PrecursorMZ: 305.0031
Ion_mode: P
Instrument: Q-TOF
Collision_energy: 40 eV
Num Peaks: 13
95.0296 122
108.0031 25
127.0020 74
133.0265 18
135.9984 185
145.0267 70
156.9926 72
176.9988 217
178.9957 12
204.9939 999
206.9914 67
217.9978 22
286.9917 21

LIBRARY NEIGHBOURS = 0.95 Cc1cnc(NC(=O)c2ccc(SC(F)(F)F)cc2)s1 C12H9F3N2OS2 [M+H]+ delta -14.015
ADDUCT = [M+H]+
FORMULA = C11H7F3N2OS2
FRAGMENTS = 204.9939 C8H4F3OS+; 176.9988 C7H4F3S+
GROUPS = amide, thioether, benzene ring, thiazole, trifluoromethyl
SMILES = O=C(Nc1nccs1)c1ccc(SC(F)(F)F)cc1
